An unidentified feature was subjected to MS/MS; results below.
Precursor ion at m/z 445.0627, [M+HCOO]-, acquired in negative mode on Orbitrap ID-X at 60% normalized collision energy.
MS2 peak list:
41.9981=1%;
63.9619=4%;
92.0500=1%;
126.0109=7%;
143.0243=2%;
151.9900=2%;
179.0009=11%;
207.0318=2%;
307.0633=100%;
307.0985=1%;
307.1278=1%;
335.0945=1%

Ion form [M+HCOO]-; neutral M computed as 445.0627 - 44.9982 = 400.0645.
Accurate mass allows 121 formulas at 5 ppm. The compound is C20H17ClN2O3S (-0.9 ppm, 13 rings plus double bonds).
Going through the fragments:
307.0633 C18H12ClN2O-, loss of C3H6O4S
179.0009 C8H4ClN2O-, loss of C13H14O4S
63.9619 O2S-, loss of C21H18ClN2O3
Correct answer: O=C(Nc1ccc(Cl)c(N2CCCS2(=O)=O)c1)c1cccc2ccccc12 with formula C20H17ClN2O3S
